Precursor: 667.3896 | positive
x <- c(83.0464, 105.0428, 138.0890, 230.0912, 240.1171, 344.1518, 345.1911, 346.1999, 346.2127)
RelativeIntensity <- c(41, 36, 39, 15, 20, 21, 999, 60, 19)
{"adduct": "[2M+Na]+", "formula": "C16H26N4O3", "smiles": "CC(C)C(NC(=O)N(C)C1CCOCC1)c1nc(C2CC2)no1", "instrument": "Bruker timsTOF Pro 2", "collision_energy": "60 eV", "ccs": "256.1"}
